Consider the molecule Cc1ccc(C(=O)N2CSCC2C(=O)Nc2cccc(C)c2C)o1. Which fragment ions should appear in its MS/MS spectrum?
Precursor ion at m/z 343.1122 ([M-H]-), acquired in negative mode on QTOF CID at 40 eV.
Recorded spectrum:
30-100% at m/z 81.0353; 84.9760; 120.0827; 150.0556; 206.0646.
5-30% at m/z 93.0359; 141.0013; 164.0351; 168.0122; 228.1037.
Collision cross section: 184.0
